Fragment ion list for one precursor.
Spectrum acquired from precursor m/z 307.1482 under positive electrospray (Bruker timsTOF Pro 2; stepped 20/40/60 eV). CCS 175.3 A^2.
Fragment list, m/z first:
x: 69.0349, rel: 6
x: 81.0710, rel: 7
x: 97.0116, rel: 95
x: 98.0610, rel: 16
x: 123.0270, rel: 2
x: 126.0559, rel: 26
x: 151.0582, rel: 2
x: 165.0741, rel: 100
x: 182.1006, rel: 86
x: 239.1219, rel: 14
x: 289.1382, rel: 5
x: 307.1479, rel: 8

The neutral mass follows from [M+H]+ as 307.1482 - 1.0073 = 306.1409 Da.
Formula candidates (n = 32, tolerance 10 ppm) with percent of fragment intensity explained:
C13H23FN2O3S -1.4 ppm, 57%
C16H22N2O2S +2.4 ppm, 58%
C11H23ClN6S +5.2 ppm, 53%
C9H19FN8OS +7.4 ppm, 57%
C11H20F2N6S -9.5 ppm, 53%
Result: C16H22N2O2S (+2.4 ppm, RDBE 7). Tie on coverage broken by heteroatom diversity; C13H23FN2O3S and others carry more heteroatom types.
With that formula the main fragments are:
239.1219 C12H19N2OS+, loss of C4H4O
182.1006 C10H16NS+, loss of C6H7NO2
165.0741 C10H13S+, loss of C6H10N2O2
126.0559 C6H8NO2+, loss of C10H15NS
98.0610 C5H8NO+, loss of C11H15NOS
97.0116 C5H5S+, loss of C11H18N2O2
81.0710 C6H9+, loss of C10H14N2O2S
Which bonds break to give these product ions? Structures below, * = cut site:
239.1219 *NCC(=O)NCC1(c2cccs2)CCCC1
182.1006 *NCC1(c2cccs2)CCCC1
165.0741 *CC1(c2cccs2)CCCC1
126.0559 *C(=O)CNC(=O)C1CC1
Top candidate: 2-(cyclopropylformamido)-N-{[1-(thiophen-2-yl)cyclopentyl]methyl}acetamide, C16H22N2O2S, SMILES O=C(CNC(=O)C1CC1)NCC1(c2cccs2)CCCC1
